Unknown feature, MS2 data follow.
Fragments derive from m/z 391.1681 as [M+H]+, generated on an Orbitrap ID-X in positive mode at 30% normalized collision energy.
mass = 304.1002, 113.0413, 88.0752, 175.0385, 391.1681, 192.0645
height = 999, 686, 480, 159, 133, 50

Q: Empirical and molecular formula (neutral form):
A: C20H26N2O4S
Q: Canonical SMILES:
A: c1c(C(=O)NCC2(N3CCOCC3)CCSCC2)oc2c(OC)cccc12
